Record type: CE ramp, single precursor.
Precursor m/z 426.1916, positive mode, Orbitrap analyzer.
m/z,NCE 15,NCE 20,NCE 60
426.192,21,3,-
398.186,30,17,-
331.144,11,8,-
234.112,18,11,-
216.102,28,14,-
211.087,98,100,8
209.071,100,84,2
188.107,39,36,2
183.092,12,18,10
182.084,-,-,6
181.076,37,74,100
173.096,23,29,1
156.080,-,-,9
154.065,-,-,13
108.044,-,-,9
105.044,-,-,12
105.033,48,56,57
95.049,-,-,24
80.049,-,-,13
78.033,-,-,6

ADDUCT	[M+H]+
FORMULA	C25H23N5O2
SMILES	c1ccccc1-n1nnc(C(=O)N2CCC(C(=O)c3ccccc3)CC2)c1-n1cccc1
